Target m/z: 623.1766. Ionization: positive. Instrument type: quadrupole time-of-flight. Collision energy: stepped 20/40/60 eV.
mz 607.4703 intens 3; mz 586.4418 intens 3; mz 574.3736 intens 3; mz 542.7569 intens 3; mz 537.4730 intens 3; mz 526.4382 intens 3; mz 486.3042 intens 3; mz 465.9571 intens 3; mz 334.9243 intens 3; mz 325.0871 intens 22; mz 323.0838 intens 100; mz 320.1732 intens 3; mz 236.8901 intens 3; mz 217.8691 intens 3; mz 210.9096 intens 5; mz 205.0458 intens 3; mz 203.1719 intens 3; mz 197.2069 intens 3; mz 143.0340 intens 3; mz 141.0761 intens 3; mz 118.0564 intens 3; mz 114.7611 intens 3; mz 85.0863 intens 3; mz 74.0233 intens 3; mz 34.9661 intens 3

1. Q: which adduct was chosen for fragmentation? [2M+Na]+
2. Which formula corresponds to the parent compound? C16H16N2O2S
3. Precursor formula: C32H32N4NaO4S2+
4. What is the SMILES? CNC(=O)c1ccsc1NC(=O)c1ccc2c(c1)CCC2
